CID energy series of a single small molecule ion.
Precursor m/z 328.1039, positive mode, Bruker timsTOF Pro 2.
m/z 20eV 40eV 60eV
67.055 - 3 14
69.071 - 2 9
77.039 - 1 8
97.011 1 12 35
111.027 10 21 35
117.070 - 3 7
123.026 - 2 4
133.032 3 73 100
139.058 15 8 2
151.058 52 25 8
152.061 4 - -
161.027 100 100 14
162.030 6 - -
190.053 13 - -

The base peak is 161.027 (C6H9O3S+) when the collision energy is low and 133.032 (C5H9O2S+) when it is high.
{"adduct": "[M+H]+", "fragments": "190.053 C7H12NO3S+; 161.027 C6H9O3S+; 151.058 C9H11S+; 139.058 C8H11S+; 133.032 C5H9O2S+; 97.011 C5H5S+; 67.055 C5H7+", "formula": "C15H21NO3S2", "smiles": "CC1(C)CN(C(=O)CC2CCS(=O)(=O)C2)C1c1cccs1"}
